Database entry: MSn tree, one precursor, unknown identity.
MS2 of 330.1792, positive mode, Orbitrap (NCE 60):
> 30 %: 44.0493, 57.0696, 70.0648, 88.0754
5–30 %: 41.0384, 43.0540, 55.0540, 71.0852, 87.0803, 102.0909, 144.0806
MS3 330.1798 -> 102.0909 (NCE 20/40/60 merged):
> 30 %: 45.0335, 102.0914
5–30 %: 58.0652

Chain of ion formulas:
C16H25N3NaO3+ -(C11H13N2NaO2)-> C5H12NO+
Q: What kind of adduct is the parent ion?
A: [M+Na]+
Q: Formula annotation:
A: C16H25N3O3
Q: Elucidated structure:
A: COCC(C)(C)C(=O)N1CCCC(c2noc(C3CC3)n2)C1
